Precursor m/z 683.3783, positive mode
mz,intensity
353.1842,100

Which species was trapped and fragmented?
[2M+Na]+
Which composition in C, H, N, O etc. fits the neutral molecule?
C19H26N2O3
Precursor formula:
C38H52N4NaO6+
MS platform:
Bruker timsTOF Pro 2
CE:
60 eV
CCS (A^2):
264.7
